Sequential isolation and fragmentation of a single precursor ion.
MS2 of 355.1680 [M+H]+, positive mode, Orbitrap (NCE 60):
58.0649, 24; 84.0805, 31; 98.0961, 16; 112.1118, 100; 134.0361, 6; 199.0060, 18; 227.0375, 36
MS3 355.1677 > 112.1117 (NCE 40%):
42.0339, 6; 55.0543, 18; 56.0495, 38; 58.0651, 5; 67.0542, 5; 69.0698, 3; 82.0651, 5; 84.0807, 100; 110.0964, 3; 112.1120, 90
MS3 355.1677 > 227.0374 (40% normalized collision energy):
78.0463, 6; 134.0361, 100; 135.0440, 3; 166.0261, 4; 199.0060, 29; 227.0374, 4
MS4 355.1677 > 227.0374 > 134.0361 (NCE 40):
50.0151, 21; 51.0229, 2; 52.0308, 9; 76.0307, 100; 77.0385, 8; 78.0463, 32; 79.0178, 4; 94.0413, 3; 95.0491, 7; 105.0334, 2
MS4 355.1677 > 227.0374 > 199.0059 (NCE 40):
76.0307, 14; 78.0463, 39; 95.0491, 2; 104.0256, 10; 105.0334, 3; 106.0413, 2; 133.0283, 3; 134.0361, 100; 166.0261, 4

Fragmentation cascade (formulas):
C17H27N2O4S+ -(C10H13NO4S)-> C7H14N+
C17H27N2O4S+ -(C7H16N2)-> C10H11O4S+ -(C2H5O2S)-> C8H6O2+
C17H27N2O4S+ -(C7H16N2)-> C10H11O4S+ -(C2H4)-> C8H7O4S+
1. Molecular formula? C17H26N2O4S
2. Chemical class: Benzene and substituted derivatives / Benzenesulfonyl compounds
3. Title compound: Sultopride
4. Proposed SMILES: CCN1CCCC1CNC(=O)c1cc(S(=O)(=O)CC)ccc1OC
